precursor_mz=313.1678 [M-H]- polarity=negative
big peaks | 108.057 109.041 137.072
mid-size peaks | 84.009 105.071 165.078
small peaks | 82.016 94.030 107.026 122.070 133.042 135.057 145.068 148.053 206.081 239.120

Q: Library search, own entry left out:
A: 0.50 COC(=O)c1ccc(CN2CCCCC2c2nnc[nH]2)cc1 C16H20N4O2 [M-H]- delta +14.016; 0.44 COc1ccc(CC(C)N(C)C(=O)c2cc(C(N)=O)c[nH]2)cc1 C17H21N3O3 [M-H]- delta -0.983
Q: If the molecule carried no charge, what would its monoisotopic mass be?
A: 314.1743
Q: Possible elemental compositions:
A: C11H28Cl2N6 (-0.6 ppm), C17H22N4O2 (+2.5 ppm), C9H26N6O4S (+4.6 ppm), C12H28FN2O4P (-6.4 ppm), C11H27ClN4O4 (+9.5 ppm); 27 CHNOPSFCl formulas within 10 ppm
Q: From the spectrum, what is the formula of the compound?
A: C17H22N4O2
Q: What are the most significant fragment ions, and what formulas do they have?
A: 206.081 C9H10N4O2-; 165.078 C7H9N4O-; 108.057 C5H6N3-; 105.071 C8H9-; 84.009 C3H2NO2-
Q: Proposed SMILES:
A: O=C(Cn1cc(C2CC2)nn1)NC(CO)Cc1ccccc1C
Q: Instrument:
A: Bruker timsTOF Pro 2
Q: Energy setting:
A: 40 eV
Q: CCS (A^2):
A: 181.4
